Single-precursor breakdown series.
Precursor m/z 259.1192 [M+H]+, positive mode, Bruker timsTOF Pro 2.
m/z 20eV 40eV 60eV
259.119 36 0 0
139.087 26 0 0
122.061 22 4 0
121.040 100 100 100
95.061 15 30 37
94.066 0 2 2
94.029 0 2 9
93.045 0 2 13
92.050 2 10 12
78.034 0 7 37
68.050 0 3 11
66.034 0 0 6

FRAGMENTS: 139.087 C7H11N2O+; 122.061 C7H8NO+; 121.040 C6H5N2O+; 95.061 C5H7N2+; 93.045 C5H5N2+; 92.050 C6H6N+; 78.034 C5H4N+; 68.050 C4H6N+
FORMULA: C13H14N4O2
SMILES: COc1ncccc1CNC(=O)Nc1cccnc1
